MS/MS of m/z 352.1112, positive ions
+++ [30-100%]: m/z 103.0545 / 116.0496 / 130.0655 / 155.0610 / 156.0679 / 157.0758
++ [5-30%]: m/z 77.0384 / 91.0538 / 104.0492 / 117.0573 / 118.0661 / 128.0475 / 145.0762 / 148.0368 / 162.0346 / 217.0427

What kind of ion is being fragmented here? [M+H]+. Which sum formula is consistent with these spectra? C19H17N3O2S. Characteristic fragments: 77.0384 = phenyl. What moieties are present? amide, thioether, benzene ring. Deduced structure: Cc1cccc(NC(=O)CSc2nccn(-c3ccccc3)c2=O)c1. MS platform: Bruker timsTOF Pro 2. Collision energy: 60 eV. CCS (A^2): 187.1.
